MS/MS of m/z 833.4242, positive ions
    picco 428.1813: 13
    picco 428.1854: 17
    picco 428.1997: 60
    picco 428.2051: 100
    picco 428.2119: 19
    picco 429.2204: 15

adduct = [2M+Na]+
formula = C23H27N5O2
rdbe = 13
instrument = Bruker timsTOF Pro 2
collision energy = 20 eV
ccs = 285.0
